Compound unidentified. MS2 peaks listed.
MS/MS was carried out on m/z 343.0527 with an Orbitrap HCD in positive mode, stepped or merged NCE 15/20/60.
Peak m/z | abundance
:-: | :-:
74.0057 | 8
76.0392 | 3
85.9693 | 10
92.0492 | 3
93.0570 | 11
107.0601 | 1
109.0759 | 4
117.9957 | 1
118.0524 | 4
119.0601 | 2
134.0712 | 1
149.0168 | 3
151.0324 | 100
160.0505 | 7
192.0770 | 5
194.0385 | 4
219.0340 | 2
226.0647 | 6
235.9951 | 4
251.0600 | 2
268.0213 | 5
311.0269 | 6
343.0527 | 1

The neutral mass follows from [M+H]+ as 343.0527 - 1.0073 = 342.0454 Da.
Considering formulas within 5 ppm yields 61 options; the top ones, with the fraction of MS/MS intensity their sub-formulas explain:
C12H14N4O4S2 -0.7 ppm, 100%
C10H8F2N8O2S -1.4 ppm, 98%
C11H12FN6O2PS -2.9 ppm, 98%
The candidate C12H14N4O4S2 wins on explained fragment intensity; error -0.7 ppm, RDBE 8.
Working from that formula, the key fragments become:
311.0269 C11H11N4O3S2+, loss of methanol (CH4O)
226.0647 C9H12N3O2S+, loss of C3H3NO2S
160.0505 C8H6N3O+, loss of C4H9NO3S2
151.0324 C7H7N2S+, loss of C5H8N2O4S
93.0570 C6H7N+, loss of C6H8N3O4S2
85.9693 C2NOS+, loss of C10H15N3O3S
74.0057 C2H4NS+, loss of C10H11N3O4S
To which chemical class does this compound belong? Benzenoids > Benzene and substituted derivatives
Top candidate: dimethyl 4,4-o-phenylene-bis (3-thiophanate), C12H14N4O4S2, SMILES COC(=O)N=C(S)Nc1ccccc1NC(S)=NC(=O)OC
